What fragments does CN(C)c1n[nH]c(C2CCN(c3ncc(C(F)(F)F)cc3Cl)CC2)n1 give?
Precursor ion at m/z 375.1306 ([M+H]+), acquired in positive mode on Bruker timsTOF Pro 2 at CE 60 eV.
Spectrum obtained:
125.0829:10 137.0827:13 139.0989:13 146.0221:18 149.0828:13 151.0983:18 163.0985:22 173.0327:10 179.9831:39 181.9986:11 209.0095:100 261.0408:15
